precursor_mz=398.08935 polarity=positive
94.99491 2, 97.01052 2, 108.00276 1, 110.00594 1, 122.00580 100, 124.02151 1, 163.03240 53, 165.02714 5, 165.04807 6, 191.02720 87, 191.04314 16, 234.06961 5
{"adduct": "[M+H]+", "formula": "C16H14F3N5O2S", "smiles": "Cn1nc(-c2cccs2)cc1C(=O)NCCn1nc(C(F)(F)F)ccc1=O", "instrument": "Orbitrap ID-X", "collision_energy": "60% (normalized)"}
